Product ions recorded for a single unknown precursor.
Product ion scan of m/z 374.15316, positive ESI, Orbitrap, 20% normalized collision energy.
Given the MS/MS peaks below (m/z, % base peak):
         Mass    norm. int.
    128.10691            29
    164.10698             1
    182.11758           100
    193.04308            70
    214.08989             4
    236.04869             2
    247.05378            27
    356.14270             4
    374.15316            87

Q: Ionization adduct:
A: [M+H]+
Q: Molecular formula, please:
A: C19H23N3O3S
Q: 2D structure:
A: O=C(CCSCc1nc(=O)c2ccccc2[nH]1)N1C2CCC1CC(O)C2
Q: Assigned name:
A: 2-{[(3-{3-hydroxy-8-azabicyclo[3.2.1]octan-8-yl}-3-oxopropyl)sulfanyl]methyl}-3,4-dihydroquinazolin-4-one
